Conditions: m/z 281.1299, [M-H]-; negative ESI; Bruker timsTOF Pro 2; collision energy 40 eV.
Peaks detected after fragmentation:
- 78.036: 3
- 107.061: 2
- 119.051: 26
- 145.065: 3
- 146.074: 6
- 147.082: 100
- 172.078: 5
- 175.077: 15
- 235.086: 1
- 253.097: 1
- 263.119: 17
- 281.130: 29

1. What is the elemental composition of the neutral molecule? C17H18N2O2
2. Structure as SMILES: O=C(NCc1cccnc1)c1ccc2c(c1O)CCCC2
